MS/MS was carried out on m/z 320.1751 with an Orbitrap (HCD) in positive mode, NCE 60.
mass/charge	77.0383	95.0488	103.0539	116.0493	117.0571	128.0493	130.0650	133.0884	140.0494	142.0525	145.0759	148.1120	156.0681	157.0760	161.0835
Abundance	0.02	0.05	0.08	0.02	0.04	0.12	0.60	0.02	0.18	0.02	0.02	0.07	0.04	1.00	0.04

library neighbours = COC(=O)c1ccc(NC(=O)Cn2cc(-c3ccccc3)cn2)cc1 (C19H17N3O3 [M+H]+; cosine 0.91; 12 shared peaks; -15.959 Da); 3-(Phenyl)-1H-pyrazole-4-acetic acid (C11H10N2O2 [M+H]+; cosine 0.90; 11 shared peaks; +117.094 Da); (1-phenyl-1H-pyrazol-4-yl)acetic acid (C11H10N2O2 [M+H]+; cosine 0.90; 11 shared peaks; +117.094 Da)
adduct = [M+H]+
neutral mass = 319.1685
candidate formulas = C12H22F5N3O (-1.5 ppm), C20H21N3O (-2.0 ppm), C12H23ClFN7 (-2.9 ppm), C9H23F2N5O5 (+3.4 ppm); 10 CHNOPSFCl formulas within 5 ppm
formula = C20H21N3O
precursor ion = C20H22N3O+
smiles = Cc1cc(C)c(NC(=O)Cn2ccc(-c3ccccc3)n2)c(C)c1
